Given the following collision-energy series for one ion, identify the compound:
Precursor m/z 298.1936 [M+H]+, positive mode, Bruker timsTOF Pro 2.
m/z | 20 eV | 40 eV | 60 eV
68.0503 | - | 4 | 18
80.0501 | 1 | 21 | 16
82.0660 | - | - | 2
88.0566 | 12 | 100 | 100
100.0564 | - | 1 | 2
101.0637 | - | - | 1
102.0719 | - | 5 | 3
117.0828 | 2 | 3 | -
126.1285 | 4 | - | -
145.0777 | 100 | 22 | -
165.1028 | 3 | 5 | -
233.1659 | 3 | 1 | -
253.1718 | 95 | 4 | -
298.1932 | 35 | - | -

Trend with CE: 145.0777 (C6H10FN2O+) dominant early, 88.0566 (C4H7FN+) dominant late.
- Main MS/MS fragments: 253.1718 C14H22FN2O+; 145.0777 C6H10FN2O+; 88.0566 C4H7FN+; 68.0503 C4H6N+
- Predicted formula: C15H24FN3O2
- What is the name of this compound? (2S,4R)-1-{[cyclopentyl(cyclopropyl)carbamoyl]methyl}-4-fluoropyrrolidine-2-carboxamide
- Tentative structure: C(=O)(CN1CC(F)CC1C(N)=O)N(C1CCCC1)C1CC1
